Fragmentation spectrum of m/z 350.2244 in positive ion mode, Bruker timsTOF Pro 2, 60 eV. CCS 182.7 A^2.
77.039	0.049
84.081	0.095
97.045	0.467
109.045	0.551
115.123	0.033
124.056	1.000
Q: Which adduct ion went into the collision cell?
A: [M+H]+
Q: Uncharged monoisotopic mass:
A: 349.2166
Q: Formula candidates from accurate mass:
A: C20H32NO2P (+0.2 ppm), C19H28FN3O2 (+1.6 ppm), C12H25F2N9O (+6.0 ppm); 23 CHNOPSFCl formulas within 10 ppm
Q: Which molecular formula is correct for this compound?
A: C19H28FN3O2
Q: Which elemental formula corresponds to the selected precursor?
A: C19H29FN3O2+
Q: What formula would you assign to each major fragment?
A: 124.056 C7H7FN+, 109.045 C7H6F+, 97.045 C6H6F+
Q: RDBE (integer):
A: 7
Q: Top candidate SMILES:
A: CCCCC(=O)N1CCC(CN(C)C(C(N)=O)c2ccc(F)cc2)C1
